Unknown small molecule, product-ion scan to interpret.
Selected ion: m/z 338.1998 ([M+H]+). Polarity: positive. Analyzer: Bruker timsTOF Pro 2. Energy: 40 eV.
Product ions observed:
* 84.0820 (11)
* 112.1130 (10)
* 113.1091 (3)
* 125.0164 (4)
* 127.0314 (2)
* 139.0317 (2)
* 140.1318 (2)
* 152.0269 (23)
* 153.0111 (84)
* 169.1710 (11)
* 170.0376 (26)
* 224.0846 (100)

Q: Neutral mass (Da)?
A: 337.1921
Q: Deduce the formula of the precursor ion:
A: C18H29ClN3O+
Q: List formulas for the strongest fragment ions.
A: 224.0846 C12H15ClNO+; 170.0376 C8H9ClNO+; 169.1710 C10H21N2+; 153.0111 C8H6ClO+; 152.0269 C8H7ClN+; 125.0164 C7H6Cl+; 112.1130 C7H14N+; 84.0820 C5H10N+
Q: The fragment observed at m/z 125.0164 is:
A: C7H6Cl+
Q: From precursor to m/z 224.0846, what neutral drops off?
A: C6H14N2
Q: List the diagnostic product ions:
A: 125.0164 = chlorobenzyl
Q: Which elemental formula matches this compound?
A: C18H28ClN3O
Q: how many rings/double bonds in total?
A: 6
Q: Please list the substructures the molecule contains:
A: amide; tertiary amine; benzene ring; piperazine; aryl chloride
Q: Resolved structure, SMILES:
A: C1CN(CC(C)(C)NC(=O)c2ccc(C)cc2Cl)CCN1CC
